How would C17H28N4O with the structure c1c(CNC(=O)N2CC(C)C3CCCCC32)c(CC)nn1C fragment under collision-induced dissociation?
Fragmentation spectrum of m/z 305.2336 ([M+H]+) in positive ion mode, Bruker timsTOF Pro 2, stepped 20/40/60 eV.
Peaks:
81.070 7% "C6H9+"; 83.060 5% "C4H7N2+"; 95.061 11% "C5H7N2+"; 109.065 5% "C7H9O+"; 109.076 10% "C6H9N2+"; 111.092 78% "C6H11N2+"
123.092 66% "C7H11N2+"; 138.128 5% "C9H16N+"; 140.144 7% "C9H18N+"; 166.098 100% "C8H12N3O+"; 166.123 14% "C10H16NO+"; 305.234 76% "C17H29N4O+"
